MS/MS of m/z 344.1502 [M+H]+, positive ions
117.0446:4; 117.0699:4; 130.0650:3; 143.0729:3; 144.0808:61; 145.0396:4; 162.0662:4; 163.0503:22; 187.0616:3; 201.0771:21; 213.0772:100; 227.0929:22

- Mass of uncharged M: 343.1433
- Possible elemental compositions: C20H25NS2 (+0.2 ppm), C20H17N5O (-1.1 ppm), C11H23ClFN5O4 (+1.9 ppm), C12H19ClFN9 (-2.0 ppm), C17H18FN5O2 (-4.5 ppm); 25 CHNOPSFCl formulas within 5 ppm
- Assigned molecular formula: C20H17N5O
- What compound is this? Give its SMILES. c1coc(-c2ccnc3nc(CCCc4c[nH]c5ccccc45)nn23)c1
- Instrument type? Orbitrap ID-X
- Which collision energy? NCE 60%
